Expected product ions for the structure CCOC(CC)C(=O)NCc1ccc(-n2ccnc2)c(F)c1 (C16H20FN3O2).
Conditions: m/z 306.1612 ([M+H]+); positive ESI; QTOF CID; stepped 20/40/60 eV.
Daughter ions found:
{108.037, 3} = C7H5F+|{122.053, 2}|{135.048, 7} = C8H6FN+|{148.056, 13}|{155.061, 3}|{156.069, 5}|{162.060, 4} = C9H7FN2+|{175.067, 7} = C10H8FN2+|{176.075, 72} = C10H9FN2+|{190.078, 9} = C10H9FN3+|{202.078, 19} = C11H9FN3+|{218.073, 6} = C11H9FN3O+|{232.125, 23} = C13H15FN3+|{246.104, 3} = C13H13FN3O+|{248.083, 8} = C12H11FN3O2+|{306.162, 100} = C16H21FN3O2+
